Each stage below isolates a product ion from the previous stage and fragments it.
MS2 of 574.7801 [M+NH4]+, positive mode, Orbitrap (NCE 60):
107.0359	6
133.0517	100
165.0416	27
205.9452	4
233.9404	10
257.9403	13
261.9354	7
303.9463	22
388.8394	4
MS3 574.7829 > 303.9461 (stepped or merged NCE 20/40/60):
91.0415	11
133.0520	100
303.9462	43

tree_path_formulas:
C9H10I3N2O3+ -(H3I2N)-> C9H7INO3+
Formula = C9H6I3NO3
Class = Benzenoids > Benzene and substituted derivatives > Benzoic acids and derivatives
Name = Acetrizoic acid
Smiles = CC(=O)Nc1c(I)cc(I)c(C(=O)O)c1I
